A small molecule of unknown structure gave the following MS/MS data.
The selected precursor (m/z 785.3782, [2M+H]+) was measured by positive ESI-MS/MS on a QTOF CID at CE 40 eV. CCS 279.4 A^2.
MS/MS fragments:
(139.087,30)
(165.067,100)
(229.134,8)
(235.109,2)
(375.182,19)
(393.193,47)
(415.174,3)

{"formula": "C22H24N4O3", "name": "(2S,3S)-2-(1-benzyl-1H-pyrazol-4-yl)-N-(1-ethyl-4-oxo-1,4-dihydropyridin-3-yl)oxolane-3-carboxamide", "smiles": "CCn1ccc(=O)c(NC(=O)C2CCOC2c2cnn(Cc3ccccc3)c2)c1"}
